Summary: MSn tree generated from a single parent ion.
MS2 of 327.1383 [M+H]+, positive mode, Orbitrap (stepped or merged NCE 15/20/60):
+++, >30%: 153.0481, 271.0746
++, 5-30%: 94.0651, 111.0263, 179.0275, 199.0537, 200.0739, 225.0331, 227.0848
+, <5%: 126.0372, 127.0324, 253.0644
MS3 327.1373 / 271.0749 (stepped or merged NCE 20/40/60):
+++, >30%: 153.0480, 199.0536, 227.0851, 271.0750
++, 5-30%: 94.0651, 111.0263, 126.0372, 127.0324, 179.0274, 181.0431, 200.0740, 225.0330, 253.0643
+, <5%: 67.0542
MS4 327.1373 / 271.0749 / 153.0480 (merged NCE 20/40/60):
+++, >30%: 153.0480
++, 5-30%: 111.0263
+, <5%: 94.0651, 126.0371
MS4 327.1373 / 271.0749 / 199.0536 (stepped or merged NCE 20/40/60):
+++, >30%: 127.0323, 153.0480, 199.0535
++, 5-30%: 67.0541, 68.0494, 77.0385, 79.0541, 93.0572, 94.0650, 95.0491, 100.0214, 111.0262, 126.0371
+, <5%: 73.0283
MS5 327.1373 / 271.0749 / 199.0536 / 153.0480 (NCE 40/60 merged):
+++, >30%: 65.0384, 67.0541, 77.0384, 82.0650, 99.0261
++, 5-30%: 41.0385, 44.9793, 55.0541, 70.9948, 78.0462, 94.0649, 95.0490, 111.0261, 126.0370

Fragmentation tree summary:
C15H23N2O4S+, minus C4H8 gives C11H15N2O4S+, minus C4H6O4 gives C7H9N2S+
C15H23N2O4S+, minus C4H8 gives C11H15N2O4S+, minus C3H4O2 gives C8H11N2O2S+, minus CH2O2 gives C7H9N2S+
- Which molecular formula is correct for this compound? C15H22N2O4S
- Top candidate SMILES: CCOC(=O)C1CCc2nc(NC(=O)OC(C)(C)C)sc2C1
